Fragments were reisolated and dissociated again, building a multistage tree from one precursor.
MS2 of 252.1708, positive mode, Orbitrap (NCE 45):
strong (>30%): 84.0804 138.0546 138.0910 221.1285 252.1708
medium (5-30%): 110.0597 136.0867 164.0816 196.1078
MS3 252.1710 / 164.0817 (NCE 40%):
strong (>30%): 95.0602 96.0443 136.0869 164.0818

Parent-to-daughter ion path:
C13H22N3O2+, minus C5H12O gives C8H10N3O+
Adduct	[M+H]+
Formula	C13H21N3O2
Smiles	CNCC1CCCN1C(=O)CCc1cc(C)on1
